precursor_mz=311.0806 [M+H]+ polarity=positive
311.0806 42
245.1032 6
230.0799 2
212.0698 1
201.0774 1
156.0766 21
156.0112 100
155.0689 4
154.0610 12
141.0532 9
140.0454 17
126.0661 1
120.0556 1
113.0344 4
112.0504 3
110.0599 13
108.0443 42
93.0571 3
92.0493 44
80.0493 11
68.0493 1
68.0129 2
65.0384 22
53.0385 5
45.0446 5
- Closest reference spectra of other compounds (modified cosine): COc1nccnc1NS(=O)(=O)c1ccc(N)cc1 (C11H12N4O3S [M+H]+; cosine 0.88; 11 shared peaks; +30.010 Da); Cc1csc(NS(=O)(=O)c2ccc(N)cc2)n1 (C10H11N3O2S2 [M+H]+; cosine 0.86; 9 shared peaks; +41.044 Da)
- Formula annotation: C12H14N4O4S
- Annotate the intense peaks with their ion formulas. 156.0766 C6H10N3O2+, 156.0112 C6H6NO2S+, 155.0689 C6H9N3O2+, 154.0610 C6H8N3O2+, 141.0532 C5H7N3O2+, 140.0454 C5H6N3O2+, 112.0504 C4H6N3O+, 92.0493 C6H6N+
- Propose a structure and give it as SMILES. N(c1ncnc(OC)c1OC)S(=O)(=O)c1ccc(N)cc1
- Name: Sulfadoxine
- Instrument: Orbitrap ID-X, MSn scans merged into one pseudo-MS2
- CE: merged NCE 20/30/40/60
